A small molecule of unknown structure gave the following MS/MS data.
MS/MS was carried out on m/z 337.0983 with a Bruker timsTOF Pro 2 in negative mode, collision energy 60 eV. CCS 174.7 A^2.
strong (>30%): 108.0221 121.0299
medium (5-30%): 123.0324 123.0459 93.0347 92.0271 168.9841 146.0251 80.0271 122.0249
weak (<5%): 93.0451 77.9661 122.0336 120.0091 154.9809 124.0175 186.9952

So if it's [M-H]-, the molecule itself is 337.0983 + 1.0073 = 338.1056 Da.
Accurate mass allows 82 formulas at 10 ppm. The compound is C14H18N4O4S (+2.1 ppm, 8 rings plus double bonds).
Main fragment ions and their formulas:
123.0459 C7H7O2-, loss of C7H10N4O2S
121.0299 C7H5O2-, loss of C7H12N4O2S
93.0347 C6H5O-, loss of C8H12N4O3S
92.0271 C4H2N3-, loss of C10H15NO4S
80.0271 C3H2N3-, loss of C11H15NO4S
Fragments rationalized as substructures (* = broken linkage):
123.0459 *c1c(O)cccc1OC
121.0299 *c1c(O)cccc1OC
93.0347 *c1cccc(O)c1*
80.0271 *Cc1cn(*)nn1
Hence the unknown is COc1cccc(O)c1S(=O)(=O)NCc1cn(C2CCC2)nn1, corresponding to C14H18N4O4S.
